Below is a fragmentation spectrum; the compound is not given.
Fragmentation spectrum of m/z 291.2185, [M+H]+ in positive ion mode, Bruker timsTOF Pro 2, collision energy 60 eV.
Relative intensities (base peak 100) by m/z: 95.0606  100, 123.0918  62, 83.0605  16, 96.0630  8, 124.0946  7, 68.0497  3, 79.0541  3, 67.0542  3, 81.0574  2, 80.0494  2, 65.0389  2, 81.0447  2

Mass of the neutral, [M+H]+ basis: 291.2185 - 1.0073 = 290.2112 Da
Formula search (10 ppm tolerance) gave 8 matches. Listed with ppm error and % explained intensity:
C16H26N4O +1.9 ppm, 93%
C13H27FN4O2 -2.0 ppm, 12%
C9H23FN10 +7.3 ppm, 93%
Fragment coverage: C16H26N4O equals C9H23FN10. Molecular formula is C16H26N4O (+1.9 ppm, RDBE 6).
Explained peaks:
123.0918 C7H11N2+, loss of C9H16N2O
95.0606 C5H7N2+, loss of C11H20N2O
83.0605 C4H7N2+, loss of C12H20N2O
68.0497 C4H6N+, loss of C12H21N3O
Name: 3-(2,2-dicyclopropylethyl)-1-[3-(4-methyl-1H-pyrazol-1-yl)propyl]urea; Formula: C16H26N4O; SMILES: Cc1cnn(CCCNC(=O)NCC(C2CC2)C2CC2)c1
